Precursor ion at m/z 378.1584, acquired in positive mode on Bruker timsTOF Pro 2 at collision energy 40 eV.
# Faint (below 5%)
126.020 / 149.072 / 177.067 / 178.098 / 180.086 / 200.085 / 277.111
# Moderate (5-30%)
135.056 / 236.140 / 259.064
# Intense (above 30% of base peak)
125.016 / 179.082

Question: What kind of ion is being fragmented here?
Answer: [M+H]+
Question: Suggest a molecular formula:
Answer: C19H24ClN3O3
Question: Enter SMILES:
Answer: CC1Cc2c(C(=O)N(CCCO)Cc3cccc(Cl)c3)n[nH]c2C(C)O1
